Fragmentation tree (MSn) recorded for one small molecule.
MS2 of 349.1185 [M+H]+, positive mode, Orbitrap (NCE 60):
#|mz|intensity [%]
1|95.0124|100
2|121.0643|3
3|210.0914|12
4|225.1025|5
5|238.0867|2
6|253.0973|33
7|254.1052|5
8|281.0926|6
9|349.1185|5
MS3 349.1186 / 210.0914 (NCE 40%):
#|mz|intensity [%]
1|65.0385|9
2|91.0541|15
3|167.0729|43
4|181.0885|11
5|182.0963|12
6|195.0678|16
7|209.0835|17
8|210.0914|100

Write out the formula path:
C20H17N2O4+, minus C6H5NO3 gives C14H12NO+
FORMULA: C20H16N2O4
SMILES: Cc1cc(C)c2oc(-c3cc(NC(=O)c4ccco4)ccc3O)nc2c1
